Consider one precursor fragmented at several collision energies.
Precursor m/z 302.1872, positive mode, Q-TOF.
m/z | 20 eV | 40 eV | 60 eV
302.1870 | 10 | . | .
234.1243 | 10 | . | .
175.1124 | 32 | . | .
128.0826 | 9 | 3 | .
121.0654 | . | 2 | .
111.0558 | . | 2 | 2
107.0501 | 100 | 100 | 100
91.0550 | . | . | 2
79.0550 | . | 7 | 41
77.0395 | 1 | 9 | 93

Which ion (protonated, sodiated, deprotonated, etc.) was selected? [M+H]+
Write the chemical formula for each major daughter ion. 234.1243 C12H16N3O2+; 175.1124 C12H15O+; 107.0501 C7H7O+; 79.0550 C6H7+; 77.0395 C6H5+
So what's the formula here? C17H23N3O2
Structure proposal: c1(CCC)nnc(NCc2ccccc2OC2CCCC2)o1
